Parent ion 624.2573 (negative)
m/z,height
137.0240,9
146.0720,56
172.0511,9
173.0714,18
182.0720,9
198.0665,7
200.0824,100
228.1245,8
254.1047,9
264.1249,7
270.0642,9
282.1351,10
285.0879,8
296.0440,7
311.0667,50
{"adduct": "[M-H]-", "neutral_mass": "625.2649", "formula": "C33H35N7O6", "fragments": "264.1249 C15H14N5-, 254.1047 C13H12N5O-, 173.0714 C10H9N2O-", "smiles": "C=CC(=O)Nc1cc(Nc2ncc(C(=O)Nc3cc(NC(=O)c4cc(OC)c(OC)c(OC)c4)ccc3C)c(NC)n2)ccc1C", "name": "CHMFL-BMX-078", "instrument": "Orbitrap ID-X", "collision_energy": "NCE 60%"}
